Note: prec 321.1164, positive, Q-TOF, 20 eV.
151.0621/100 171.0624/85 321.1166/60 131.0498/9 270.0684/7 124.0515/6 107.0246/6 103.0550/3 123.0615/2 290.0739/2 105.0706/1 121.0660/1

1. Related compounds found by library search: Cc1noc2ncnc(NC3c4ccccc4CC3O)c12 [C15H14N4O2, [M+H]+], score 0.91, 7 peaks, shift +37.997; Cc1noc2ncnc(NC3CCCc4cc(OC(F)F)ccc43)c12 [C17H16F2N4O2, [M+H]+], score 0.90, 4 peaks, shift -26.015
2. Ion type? [M+H]+
3. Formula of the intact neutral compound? C15H14F2N4O2
4. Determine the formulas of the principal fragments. 270.0684 C14H9FN3O2+, 171.0624 C9H9F2O+
5. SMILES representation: Cc1noc2ncnc(NC(C)c3ccccc3OC(F)F)c12
